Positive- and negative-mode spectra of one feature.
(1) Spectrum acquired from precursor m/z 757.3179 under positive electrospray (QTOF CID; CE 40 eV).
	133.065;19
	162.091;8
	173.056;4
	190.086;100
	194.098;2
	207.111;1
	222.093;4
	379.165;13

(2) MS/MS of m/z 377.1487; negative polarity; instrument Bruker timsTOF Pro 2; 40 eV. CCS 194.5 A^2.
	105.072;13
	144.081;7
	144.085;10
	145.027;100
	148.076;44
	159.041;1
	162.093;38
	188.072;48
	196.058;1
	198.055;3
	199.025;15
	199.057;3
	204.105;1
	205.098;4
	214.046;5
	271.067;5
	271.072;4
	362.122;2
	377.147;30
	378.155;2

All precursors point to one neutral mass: 378.1553 from 757.3179 as [2M+H]+, 378.1560 from 377.1487 as [M-H]-.
{"formula": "C20H21F3N2O2", "fragments": "from the [M-H]- precursor, 199.025 C9H4F3NO-, 188.072 C11H10NO2-, 162.093 C10H12NO-, 148.076 C9H10NO-, 145.027 C7H4F3-", "smiles": "Cc1cc(C)cc(C(=O)NCC(=O)NC(C)c2cccc(C(F)(F)F)c2)c1"}
